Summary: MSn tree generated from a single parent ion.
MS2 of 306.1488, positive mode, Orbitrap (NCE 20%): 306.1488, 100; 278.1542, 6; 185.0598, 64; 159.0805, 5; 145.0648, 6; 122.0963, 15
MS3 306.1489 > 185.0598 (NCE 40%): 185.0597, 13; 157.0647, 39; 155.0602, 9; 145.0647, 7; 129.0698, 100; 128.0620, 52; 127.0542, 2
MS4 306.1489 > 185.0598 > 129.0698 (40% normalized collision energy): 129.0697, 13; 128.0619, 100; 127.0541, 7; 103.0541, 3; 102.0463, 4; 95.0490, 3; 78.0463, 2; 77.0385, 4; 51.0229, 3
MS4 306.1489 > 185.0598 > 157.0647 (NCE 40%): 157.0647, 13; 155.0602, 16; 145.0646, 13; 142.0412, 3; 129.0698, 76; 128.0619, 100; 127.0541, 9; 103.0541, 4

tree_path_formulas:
C20H20NO2+ -(C8H11N)-> C12H9O2+ -(C2O2)-> C10H9+
C20H20NO2+ -(C8H11N)-> C12H9O2+ -(CO)-> C11H9O+
1. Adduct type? [M+H]+
2. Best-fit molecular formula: C20H19NO2
3. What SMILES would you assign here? Cc1ccc(C)c(NC(=O)C2=Cc3ccc(C)cc3OC=C2)c1
